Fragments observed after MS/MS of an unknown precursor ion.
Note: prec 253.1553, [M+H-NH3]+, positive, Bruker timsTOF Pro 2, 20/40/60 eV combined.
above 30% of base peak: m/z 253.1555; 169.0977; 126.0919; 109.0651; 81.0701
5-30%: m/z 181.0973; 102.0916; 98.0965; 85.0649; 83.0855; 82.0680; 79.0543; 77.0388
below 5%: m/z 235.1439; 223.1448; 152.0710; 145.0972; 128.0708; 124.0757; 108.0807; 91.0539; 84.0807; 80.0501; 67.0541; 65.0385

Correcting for [M+H-NH3]+, the parent compound comes out at 253.1553 + 16.0193 = 269.1746 Da.
Candidate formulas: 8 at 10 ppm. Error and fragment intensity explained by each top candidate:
C13H23N3O3 +2.3 ppm, 97%
C11H25F2N3S +3.1 ppm, 21%
C8H24ClN7O +5.5 ppm, 26%
C7H24N7O2P +6.2 ppm, 72%
C11H20FN7 -6.9 ppm, 33%
Taking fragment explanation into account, C13H23N3O3 ranks highest (+2.3 ppm; RDBE 4).
Explaining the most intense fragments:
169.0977 C8H13N2O2+, loss of C5H8O
126.0919 C7H12NO+, loss of C6H9NO2
109.0651 C7H9O+, loss of C6H12N2O2
81.0701 C6H9+, loss of C7H12N2O3
79.0543 C6H7+, loss of C7H14N2O3
Cleavage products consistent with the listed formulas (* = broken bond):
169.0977 *C(=O)NC1CCCCC1C(N)=O
126.0919 *C1CCCCC1C(N)=O
109.0651 *C(=O)C1CCCCC1*
81.0701 *C1CCCCC1*
Pretty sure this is NC(=O)C1CCCCC1NC(=O)NCC1CCCO1 - formula checks out as C13H23N3O3.
